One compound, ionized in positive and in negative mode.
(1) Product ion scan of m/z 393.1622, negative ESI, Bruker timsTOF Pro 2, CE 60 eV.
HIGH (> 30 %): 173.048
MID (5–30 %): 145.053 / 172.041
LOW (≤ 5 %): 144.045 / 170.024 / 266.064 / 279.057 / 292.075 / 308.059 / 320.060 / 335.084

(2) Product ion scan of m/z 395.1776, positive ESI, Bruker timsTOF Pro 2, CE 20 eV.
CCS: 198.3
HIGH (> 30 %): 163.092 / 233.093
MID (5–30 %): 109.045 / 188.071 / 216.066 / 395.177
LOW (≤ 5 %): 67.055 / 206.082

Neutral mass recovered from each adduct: 394.1695 from 393.1622 as [M-H]-, 394.1703 from 395.1776 as [M+H]+.
Write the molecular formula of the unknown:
C23H23FN2O3
Main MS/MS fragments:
from the [M+H]+ precursor, 233.093 C12H13N2O3+, 216.066 C12H10NO3+, 188.071 C11H10NO2+, 163.092 C11H12F+, 109.045 C7H6F+
Canonical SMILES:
COc1cccc2c(=O)c(C)c(C(=O)NC(c3ccc(F)cc3)C3CCC3)[nH]c12
Which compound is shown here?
N-[cyclobutyl(4-fluorophenyl)methyl]-8-methoxy-3-methyl-4-oxo-1,4-dihydroquinoline-2-carboxamide
